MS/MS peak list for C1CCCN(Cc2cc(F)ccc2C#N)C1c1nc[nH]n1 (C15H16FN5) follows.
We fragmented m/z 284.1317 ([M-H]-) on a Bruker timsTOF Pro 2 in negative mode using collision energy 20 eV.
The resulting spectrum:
120.0267 2 C7H3FN-
147.0578 3
154.0532 3
163.1009 3 C8H11N4-
236.1185 10
237.1151 7 C14H13N4-
264.1248 75
267.1086 4 C15H12FN4-
284.1318 100 C15H15FN5-
Collision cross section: 176.7
